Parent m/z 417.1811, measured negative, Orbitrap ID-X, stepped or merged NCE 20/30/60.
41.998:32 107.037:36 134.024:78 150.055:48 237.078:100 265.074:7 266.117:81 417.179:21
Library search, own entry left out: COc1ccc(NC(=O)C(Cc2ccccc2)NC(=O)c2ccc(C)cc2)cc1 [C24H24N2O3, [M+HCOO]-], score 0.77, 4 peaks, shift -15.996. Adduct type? [M-H]-. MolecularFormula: C25H26N2O4. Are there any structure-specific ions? 41.998 = cyanate. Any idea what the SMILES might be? CCOc1ccc(NC(=O)C(Cc2ccccc2)NC(=O)c2ccc(OC)cc2)cc1.
